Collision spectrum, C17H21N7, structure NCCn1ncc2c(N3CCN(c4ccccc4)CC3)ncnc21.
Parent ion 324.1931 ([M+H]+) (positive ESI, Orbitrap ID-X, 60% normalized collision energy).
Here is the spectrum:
Peak m/z = 307.1662,281.1509,188.0929,162.0772,161.1071,161.0820,147.0664,135.0663,121.0507,120.0806,104.0493,44.0495
Abundance = 156,882,497,999,131,100,128,158,314,163,118,90
ion = C17H19N6+,C15H17N6+,C9H10N5+,C7H8N5+,C10H13N2+,-,C7H7N4+,C6H7N4+,C5H5N4+,C8H10N+,C7H6N+,C2H6N+
